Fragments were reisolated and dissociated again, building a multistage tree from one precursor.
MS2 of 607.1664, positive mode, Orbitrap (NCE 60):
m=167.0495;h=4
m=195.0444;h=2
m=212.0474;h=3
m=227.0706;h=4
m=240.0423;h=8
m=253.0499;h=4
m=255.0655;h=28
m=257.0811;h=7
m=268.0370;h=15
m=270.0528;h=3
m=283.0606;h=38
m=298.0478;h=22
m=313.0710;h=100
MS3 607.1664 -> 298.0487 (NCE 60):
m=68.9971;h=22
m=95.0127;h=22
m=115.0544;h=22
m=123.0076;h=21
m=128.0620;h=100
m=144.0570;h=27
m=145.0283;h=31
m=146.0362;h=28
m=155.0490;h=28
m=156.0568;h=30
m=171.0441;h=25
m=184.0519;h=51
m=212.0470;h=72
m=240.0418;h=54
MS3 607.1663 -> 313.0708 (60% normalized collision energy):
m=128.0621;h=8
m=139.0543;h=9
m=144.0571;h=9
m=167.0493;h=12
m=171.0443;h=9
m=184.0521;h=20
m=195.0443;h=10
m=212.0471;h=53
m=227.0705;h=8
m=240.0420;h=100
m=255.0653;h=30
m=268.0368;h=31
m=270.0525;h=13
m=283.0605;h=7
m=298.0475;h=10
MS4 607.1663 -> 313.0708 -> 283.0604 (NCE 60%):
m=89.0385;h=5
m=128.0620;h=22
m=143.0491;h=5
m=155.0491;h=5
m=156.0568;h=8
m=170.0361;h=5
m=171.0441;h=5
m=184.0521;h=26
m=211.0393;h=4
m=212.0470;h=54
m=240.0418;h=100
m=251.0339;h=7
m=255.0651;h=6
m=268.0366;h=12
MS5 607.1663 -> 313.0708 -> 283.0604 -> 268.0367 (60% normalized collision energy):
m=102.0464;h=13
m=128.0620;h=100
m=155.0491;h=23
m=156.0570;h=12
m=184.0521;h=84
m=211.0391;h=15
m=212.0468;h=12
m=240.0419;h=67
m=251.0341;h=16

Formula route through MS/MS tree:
C28H31O15+ -(C12H21O9)-> C16H10O6+
C28H31O15+ -(C11H18O9)-> C17H13O6+ -(CH2O)-> C16H11O5+ -(CH3)-> C15H8O5+
The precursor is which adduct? [M+H]+
Chemical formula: C28H30O15
Translate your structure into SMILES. COc1cc2c(=O)c(-c3ccc4c(c3)OCO4)coc2cc1OC1OC(COC2OCC(O)(CO)C2O)C(O)C(O)C1O
